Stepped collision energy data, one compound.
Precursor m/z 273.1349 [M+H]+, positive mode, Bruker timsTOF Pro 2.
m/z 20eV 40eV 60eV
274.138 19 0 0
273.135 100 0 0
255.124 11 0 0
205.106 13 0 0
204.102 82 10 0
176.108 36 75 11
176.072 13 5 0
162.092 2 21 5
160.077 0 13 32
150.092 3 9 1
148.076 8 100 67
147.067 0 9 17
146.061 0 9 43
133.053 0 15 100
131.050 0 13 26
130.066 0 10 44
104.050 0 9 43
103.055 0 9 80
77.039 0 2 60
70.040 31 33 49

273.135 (C14H17N4O2+) rules the low-energy spectrum, and 133.053 (C6H5N4+) rules the high-energy one.
Major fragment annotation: 255.124 C14H15N4O+, 204.102 C12H14NO2+, 176.108 C11H14NO+, 176.072 C10H10NO2+, 162.092 C10H12NO+, 160.077 C10H10NO+, 148.076 C9H10NO+, 146.061 C9H8NO+. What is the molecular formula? C14H16N4O2. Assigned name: 1-(8-hydroxy-1,2,3,4-tetrahydroquinolin-1-yl)-2-(1H-1,2,4-triazol-1-yl)propan-1-one. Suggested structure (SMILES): c12c(O)cccc1CCCN2C(=O)C(C)n1cncn1.
